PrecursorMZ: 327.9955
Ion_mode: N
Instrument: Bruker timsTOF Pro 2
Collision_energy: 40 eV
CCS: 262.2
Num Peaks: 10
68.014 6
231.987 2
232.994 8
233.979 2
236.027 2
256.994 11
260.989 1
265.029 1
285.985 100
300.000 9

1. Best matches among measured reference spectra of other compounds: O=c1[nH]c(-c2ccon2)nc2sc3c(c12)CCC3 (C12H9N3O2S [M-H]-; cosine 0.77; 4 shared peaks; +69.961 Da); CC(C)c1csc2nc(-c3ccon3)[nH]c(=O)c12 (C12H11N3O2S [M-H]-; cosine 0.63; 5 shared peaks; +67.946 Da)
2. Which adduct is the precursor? [M-H]-
3. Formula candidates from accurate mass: C15H8ClN3O2S (+0.6 ppm), C7H12ClF4N3OS2 (-5.7 ppm), C12H7Cl2F2N5 (-5.7 ppm); 92 CHNOPSFCl formulas within 10 ppm
4. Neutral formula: C15H8ClN3O2S
5. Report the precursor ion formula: C15H7ClN3O2S-
6. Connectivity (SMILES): O=c1[nH]c(-c2ccon2)nc2cc(-c3ccccc3Cl)sc12
